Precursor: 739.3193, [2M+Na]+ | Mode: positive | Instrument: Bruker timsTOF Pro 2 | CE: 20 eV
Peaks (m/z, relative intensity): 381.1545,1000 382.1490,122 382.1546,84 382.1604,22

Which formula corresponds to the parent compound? C18H22N4O4. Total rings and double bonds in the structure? 10.
